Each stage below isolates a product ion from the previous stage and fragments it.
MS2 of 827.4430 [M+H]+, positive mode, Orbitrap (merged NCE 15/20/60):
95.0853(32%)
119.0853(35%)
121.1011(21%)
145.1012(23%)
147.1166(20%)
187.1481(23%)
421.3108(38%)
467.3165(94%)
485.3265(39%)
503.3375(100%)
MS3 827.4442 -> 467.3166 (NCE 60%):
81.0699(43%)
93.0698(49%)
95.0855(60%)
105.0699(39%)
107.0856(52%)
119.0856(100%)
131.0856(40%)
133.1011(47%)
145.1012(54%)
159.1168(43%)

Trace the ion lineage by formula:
C42H67O16+ -(C12H24O12)-> C30H43O4+
FORMULA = C42H66O16
CLASS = Lipids and lipid-like molecules > Prenol lipids > Terpene glycosides
SMILES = C1(OCC2OC(OC(=O)C34CCC(C)C(C)(O)C3C3=CCC5C6(C)CCC(O)C(C)(C(=O)O)C6CCC5(C)C3(C)CC4)C(O)C(O)C2O)OC(CO)C(O)C(O)C1O
